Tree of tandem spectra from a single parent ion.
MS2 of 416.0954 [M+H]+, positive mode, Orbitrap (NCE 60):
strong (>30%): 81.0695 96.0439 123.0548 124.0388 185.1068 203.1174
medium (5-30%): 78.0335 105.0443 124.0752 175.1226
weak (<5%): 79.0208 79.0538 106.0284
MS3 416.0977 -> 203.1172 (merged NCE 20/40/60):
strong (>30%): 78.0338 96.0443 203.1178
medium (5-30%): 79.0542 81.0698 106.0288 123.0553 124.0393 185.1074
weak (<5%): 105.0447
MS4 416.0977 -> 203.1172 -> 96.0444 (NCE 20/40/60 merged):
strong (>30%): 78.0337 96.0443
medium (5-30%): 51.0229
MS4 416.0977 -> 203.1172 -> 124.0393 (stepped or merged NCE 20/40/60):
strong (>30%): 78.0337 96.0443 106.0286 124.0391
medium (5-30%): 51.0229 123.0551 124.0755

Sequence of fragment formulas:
C20H23BrN3O2+ -(C8H8BrNO)-> C12H15N2O+
1. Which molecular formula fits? C20H22BrN3O2
2. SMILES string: C1(NC(=O)c2ccccn2)(C(=O)Nc2ccc(C)c(Br)c2)CCCCC1
3. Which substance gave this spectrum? N-{1-[(3-bromo-4-methylanilino)carbonyl]cyclohexyl}-2-pyridinecarboxamide
